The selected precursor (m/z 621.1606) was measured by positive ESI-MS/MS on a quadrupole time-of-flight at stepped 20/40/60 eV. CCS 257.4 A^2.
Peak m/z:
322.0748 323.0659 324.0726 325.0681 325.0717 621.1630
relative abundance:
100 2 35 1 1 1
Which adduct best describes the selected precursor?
[2M+Na]+
Q: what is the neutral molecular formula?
C13H18ClN3OS
Product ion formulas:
322.0748 C13H18ClN3NaOS+
